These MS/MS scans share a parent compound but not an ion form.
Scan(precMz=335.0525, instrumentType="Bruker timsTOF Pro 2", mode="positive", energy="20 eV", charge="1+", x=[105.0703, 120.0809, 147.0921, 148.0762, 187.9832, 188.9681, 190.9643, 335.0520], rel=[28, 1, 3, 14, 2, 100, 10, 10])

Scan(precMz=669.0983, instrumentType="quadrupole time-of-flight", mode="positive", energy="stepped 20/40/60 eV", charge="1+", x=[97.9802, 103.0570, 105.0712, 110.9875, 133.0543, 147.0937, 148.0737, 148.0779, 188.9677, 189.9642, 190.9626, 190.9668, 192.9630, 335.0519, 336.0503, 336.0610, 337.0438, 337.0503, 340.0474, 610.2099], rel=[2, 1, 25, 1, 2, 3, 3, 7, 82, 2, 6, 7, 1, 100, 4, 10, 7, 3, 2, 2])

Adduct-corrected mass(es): 334.0452 from 335.0525 as [M+H]+; 334.0455 from 669.0983 as [2M+H]+.
1. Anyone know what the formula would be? C15H14N2O3S2
2. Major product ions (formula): from the [M+H]+ precursor, 105.0703 C8H9+
3. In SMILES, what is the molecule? Cc1cccc(Cc2noc(-c3csc(S(C)(=O)=O)c3)n2)c1
4. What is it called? 5-(5-methanesulfonylthiophen-3-yl)-3-[(3-methylphenyl)methyl]-1,2,4-oxadiazole
